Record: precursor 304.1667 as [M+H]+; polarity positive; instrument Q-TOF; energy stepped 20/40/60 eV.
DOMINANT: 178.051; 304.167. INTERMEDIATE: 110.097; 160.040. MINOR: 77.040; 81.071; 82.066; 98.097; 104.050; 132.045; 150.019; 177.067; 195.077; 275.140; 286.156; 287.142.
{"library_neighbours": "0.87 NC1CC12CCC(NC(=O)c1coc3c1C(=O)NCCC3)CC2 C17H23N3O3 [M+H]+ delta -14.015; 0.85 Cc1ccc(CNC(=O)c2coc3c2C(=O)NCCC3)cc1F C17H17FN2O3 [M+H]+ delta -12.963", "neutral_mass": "303.1583", "formula": "C16H21N3O3", "fragments": "275.140 C15H19N2O3+; 195.077 C9H11N2O3+; 178.051 C9H8NO3+; 177.067 C9H9N2O2+; 160.040 C9H6NO2+; 150.019 C7H4NO3+; 110.097 C7H12N+; 98.097 C6H12N+", "smiles": "O=C(NC1CCNC12CCC2)c1coc2c1C(=O)NCCC2"}
